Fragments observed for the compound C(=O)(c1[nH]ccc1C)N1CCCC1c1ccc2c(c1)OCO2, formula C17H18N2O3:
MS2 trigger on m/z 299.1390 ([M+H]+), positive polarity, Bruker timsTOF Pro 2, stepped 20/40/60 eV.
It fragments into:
[70.0660  0.09 (C4H8N+) | 80.0503  0.09 (C5H6N+) | 91.0546  0.14 (C7H7+) | 108.0447  1.00 (C6H6NO+) | 115.0546  0.27 (C9H7+) | 117.0703  0.70 (C9H9+) | 127.0548  0.04 (C10H7+) | 145.0651  0.16 (C10H9O+) | 149.0239  0.03 | 175.0759  0.32 (C11H11O2+) | 177.1028  0.11 (C10H13N2O+) | 192.1023  0.68 (C11H14NO2+) | 299.1396  0.16 (C17H19N2O3+)]
